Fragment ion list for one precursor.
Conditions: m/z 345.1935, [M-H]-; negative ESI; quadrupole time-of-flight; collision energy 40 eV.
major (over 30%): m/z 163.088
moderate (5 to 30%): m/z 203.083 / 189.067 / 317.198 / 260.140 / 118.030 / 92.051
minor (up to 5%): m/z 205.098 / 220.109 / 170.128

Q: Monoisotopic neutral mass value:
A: 346.2005
Q: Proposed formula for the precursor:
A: C18H25N4O3-
Q: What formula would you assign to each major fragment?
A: 203.083 C11H11N2O2-, 189.067 C10H9N2O2-, 163.088 C9H11N2O-
Q: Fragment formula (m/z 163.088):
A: C9H11N2O-
Q: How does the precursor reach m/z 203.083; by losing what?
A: C7H14N2O
Q: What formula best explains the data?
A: C18H26N4O3
Q: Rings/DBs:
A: 8
Q: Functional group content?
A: amide, lactam, tertiary amine, benzene ring
Q: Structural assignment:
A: CCNC(=O)c1cccc(NC(=O)CN2CCCNC(=O)C2CC)c1
